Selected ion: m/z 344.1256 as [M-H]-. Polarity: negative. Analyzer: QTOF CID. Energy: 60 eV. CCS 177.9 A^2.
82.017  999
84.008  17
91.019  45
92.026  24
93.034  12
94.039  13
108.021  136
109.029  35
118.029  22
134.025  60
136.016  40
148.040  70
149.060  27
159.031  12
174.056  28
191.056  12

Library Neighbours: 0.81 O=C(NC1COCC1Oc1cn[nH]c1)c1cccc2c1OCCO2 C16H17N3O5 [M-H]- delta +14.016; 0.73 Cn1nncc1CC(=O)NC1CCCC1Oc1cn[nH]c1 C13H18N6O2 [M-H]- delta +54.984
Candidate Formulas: C17H19N3O5 (+1.2 ppm), C18H15N7O (-2.7 ppm), C13H26F2NO3PS (-3.0 ppm), C12H19F4N3O4 (+4.9 ppm), C11H28N3O3PS2 (+5.5 ppm); 66 CHNOPSFCl formulas within 10 ppm
Formula: C17H19N3O5
Smiles: O=C(NC1COCC1Oc1cn[nH]c1)c1cccc2c1OCCCO2
